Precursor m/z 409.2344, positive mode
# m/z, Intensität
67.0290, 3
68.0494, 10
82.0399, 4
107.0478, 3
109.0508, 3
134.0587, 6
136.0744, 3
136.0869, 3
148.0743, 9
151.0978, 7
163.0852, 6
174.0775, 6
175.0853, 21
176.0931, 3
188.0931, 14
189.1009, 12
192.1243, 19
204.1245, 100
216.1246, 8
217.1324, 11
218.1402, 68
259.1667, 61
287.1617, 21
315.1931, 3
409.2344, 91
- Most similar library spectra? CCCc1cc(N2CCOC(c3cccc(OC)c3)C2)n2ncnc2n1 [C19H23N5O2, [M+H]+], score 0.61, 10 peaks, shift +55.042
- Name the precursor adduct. [M+H]+
- What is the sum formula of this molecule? C22H28N6O2
- What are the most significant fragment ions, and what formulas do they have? 287.1617 C14H19N6O+, 259.1667 C13H19N6+, 218.1402 C11H16N5+, 204.1245 C10H14N5+, 175.0853 C8H9N5+
- Propose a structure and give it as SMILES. CCCc1cc(N2CCN(C(=O)C(C)Oc3ccccc3)CC2)nc2nnc(C)n12
- Proper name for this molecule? 1-(4-{3-METHYL-5-PROPYL-[1,2,4]TRIAZOLO[4,3-A]PYRIMIDIN-7-YL}PIPERAZIN-1-YL)-2-PHENOXYPROPAN-1-ONE
- MS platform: Orbitrap ID-X, MSn scans merged into one pseudo-MS2
- Energy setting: stepped or merged NCE 20/40/45/60
